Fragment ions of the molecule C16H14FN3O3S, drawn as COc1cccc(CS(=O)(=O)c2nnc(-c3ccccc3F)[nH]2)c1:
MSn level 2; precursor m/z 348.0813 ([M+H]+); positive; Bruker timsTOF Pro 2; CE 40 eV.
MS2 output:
# WEAK (below 5%)
284.1204 268.0893 241.1004 240.0942 148.0609
# MEDIUM (5-30%)
269.0965 176.0627 122.0407 91.0548 [C7H7+] 77.0395
# STRONG (above 30% of base peak)
121.0654
Collision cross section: 171.7
